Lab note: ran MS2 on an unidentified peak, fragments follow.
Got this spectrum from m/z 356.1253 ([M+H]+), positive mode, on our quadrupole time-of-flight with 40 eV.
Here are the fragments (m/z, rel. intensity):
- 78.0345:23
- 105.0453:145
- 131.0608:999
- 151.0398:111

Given [M+H]+, one obtains M = 356.1253 - 1.0073 = 355.1180 Da.
Elemental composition C18H17N3O5 (+3.4 ppm, RDBE 12), picked from 80 formulas within 10 ppm.
Subformula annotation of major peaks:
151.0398 C8H7O3+, loss of C10H11N3O2
131.0608 C8H7N2+, loss of C10H11NO5
Identified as COc1cc(C(=O)OCc2cn3ccccc3n2)ccc1OCC(N)=O (molecular formula C18H17N3O5).
